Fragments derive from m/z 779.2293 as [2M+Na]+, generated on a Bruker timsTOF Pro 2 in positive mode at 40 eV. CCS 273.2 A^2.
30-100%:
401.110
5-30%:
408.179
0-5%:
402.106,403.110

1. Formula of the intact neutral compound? C19H17F3N2O3
